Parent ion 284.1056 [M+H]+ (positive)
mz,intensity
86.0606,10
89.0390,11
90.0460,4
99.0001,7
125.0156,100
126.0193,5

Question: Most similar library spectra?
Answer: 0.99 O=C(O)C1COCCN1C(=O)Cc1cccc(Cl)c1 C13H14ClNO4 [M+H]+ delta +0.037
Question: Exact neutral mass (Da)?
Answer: 283.0975
Question: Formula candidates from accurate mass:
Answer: C10H19FNO5P (-0.6 ppm), C14H18ClNO3 (+2.8 ppm), C9H19Cl2N5O (+5.9 ppm); 31 CHNOPSFCl formulas within 10 ppm
Question: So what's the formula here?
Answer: C14H18ClNO3
Question: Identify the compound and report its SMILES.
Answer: C(C)(Cc1cccc(Cl)c1)C(=O)NCCCC(=O)O
Question: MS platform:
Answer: Bruker timsTOF Pro 2
Question: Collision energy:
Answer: 60 eV
